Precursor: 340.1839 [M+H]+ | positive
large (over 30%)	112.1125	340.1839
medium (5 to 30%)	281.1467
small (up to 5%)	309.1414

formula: C17H23F2N3O2
fragments: 281.1467 C15H19F2N2O+, 112.1125 C7H14N+
smiles: CNC(=O)C(NC(=O)CN1CCC(C)CC1)c1ccc(F)c(F)c1
instrument: Bruker timsTOF Pro 2
collision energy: 20 eV
ccs: 187.1
